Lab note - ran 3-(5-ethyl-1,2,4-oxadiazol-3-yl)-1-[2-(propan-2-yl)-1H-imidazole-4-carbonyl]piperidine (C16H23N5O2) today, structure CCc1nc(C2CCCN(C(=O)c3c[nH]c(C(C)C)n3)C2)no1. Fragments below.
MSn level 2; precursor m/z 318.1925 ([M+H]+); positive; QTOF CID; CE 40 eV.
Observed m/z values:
'109.0769','10'
'126.1034','20'
'137.0719','100'
'153.1027','2'
'182.1295','26'
CCS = 177.8
